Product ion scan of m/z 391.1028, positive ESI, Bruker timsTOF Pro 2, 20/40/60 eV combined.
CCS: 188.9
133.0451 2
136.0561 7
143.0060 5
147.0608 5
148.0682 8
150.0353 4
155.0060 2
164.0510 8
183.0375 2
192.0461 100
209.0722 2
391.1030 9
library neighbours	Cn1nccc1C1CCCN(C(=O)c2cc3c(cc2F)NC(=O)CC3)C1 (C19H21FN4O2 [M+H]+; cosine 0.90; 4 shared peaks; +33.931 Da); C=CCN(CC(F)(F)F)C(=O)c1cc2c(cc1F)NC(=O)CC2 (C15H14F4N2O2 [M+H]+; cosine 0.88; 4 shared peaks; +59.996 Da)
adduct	[M+H]+
formula	C20H17ClF2N2O2
rdbe	12
groups	amide, lactam, benzene ring, aryl fluoride, aryl chloride
name	N-{[1-(2-chloro-4-fluorophenyl)cyclopropyl]methyl}-7-fluoro-2-oxo-1,2,3,4-tetrahydroquinoline-6-carboxamide
smiles	O=C1CCc2cc(C(=O)NCC3(c4ccc(F)cc4Cl)CC3)c(F)cc2N1
